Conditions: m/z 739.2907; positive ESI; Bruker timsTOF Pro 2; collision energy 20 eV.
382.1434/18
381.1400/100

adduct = [2M+Na]+
formula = C17H21F3N2O3
